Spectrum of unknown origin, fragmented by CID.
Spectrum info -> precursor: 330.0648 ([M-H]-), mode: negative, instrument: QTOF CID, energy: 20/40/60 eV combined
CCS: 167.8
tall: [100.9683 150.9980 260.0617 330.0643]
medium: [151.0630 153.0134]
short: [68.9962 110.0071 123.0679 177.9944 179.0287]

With [M-H]- as the ion type, we get M = 330.0648 + 1.0073 = 331.0721.
Accurate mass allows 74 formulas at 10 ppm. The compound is C12H12F3N5OS (+1.8 ppm, 8 rings plus double bonds).
Reading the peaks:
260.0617 C11H10N5OS-, loss of CHF3
153.0134 C6H5N2OS-, loss of C6H6F3N3
151.0630 C6H7N4O-, loss of C6H4F3NS
150.9980 C6H3N2OS-, loss of C6H8F3N3
123.0679 C5H7N4-, loss of C7H4F3NOS
110.0071 C5H4NS-, loss of C7H7F3N4O
100.9683 CF3S-, loss of C11H11N5O
Substructure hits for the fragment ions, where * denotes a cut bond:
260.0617 *Sc1ncccc1C(=O)NCCCc1nc[nH]n1
153.0134 *NC(=O)c1cccnc1S*
151.0630 *C(=O)NCCCc1nc[nH]n1
150.9980 *NC(=O)c1cccnc1S*
Annotation: O=C(NCCCc1nc[nH]n1)c1cccnc1SC(F)(F)F, C12H12F3N5OS
